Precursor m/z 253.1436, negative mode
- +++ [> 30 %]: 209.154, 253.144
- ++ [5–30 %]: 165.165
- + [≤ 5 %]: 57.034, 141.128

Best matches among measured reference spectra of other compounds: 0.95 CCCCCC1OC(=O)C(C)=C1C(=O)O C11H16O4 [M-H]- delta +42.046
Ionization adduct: [M-H]-
Formulas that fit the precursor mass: C9H23ClN4O2 (-0.3 ppm), C8H23N4O3P (+0.4 ppm), C12H24F2OS (-2.8 ppm), C14H22O4 (-3.7 ppm); 6 CHNOPSFCl formulas within 5 ppm
Proposed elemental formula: C14H22O4
Formula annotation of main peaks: 209.154 C13H21O2-, 165.165 C12H21-, 141.128 C9H17O-
Please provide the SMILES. C=C1C(=O)OC(CCCCCCCC)C1C(=O)O
Instrument: Orbitrap ID-X, MSn scans merged into one pseudo-MS2
Collision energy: merged NCE 15/20/40/60
